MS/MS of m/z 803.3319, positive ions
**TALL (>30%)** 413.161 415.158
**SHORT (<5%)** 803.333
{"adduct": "[2M+Na]+", "formula": "C21H27ClN2O3", "instrument": "Bruker timsTOF Pro 2", "collision_energy": "stepped 20/40/60 eV", "ccs": "283.7"}
